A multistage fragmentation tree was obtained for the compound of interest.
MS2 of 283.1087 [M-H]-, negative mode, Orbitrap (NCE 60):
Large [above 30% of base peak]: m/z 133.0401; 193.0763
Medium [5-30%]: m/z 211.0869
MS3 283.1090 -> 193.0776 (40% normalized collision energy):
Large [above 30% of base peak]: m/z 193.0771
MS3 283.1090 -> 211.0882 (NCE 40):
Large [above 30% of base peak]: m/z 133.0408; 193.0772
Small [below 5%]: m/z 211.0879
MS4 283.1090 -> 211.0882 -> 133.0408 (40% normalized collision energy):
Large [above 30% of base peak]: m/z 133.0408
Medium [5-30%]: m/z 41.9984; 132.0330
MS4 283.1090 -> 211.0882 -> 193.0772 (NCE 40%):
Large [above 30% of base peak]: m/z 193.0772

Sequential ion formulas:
C16H15N2O3- -(C3H6O3)-> C13H9N2-
C16H15N2O3- -(C3H4O2)-> C13H11N2O- -(C6H6)-> C7H5N2O-
C16H15N2O3- -(C3H4O2)-> C13H11N2O- -(H2O)-> C13H9N2-
1. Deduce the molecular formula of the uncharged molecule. C16H16N2O3
2. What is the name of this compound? N-[2-(2-methoxyacetamido)phenyl]benzamide
3. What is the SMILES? c1ccc(NC(=O)c2ccccc2)c(NC(=O)COC)c1
